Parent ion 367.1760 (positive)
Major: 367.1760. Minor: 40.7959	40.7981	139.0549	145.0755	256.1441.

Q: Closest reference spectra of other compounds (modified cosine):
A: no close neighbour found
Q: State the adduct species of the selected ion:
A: [M+H]+
Q: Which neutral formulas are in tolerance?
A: C15H23ClN8O (+1.1 ppm), C20H22N4O3 (-1.3 ppm), C14H23N8O2P (+1.5 ppm), C13H27F4N2O3P (-2.2 ppm), C14H28Cl2N6O (-3.9 ppm); 32 CHNOPSFCl formulas within 5 ppm
Q: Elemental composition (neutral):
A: C20H22N4O3
Q: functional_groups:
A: amide; benzene ring; piperidine; furan; imidazole
Q: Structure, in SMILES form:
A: O=C(NCc1nc2ccccc2n1CC(=O)N1CCCCC1)c1ccco1
Q: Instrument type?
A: Orbitrap ID-X
Q: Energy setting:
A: NCE 20%
